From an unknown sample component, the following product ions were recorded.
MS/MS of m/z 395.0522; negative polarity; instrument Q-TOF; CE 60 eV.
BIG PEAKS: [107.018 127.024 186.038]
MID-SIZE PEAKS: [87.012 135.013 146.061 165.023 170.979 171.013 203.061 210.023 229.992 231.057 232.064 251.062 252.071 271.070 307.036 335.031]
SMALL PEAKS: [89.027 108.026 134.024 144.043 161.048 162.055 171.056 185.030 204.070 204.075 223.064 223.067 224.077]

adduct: [M-H]-
neutral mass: 396.0591
formula: C17H14F2N2O5S
smiles: COC(=O)c1cc(NS(=O)(=O)c2ccc3c(c2)CCC(=O)N3)c(F)cc1F
